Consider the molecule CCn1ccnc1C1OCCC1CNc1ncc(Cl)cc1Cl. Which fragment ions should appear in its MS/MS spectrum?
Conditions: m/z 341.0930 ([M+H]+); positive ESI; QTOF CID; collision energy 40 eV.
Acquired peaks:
BIG PEAKS (>30%) | 174.983, 167.118
MID-SIZE PEAKS (5-30%) | 149.108, 137.108, 136.100, 121.076
SMALL PEAKS (<5%) | 179.119, 148.100, 147.092, 109.076
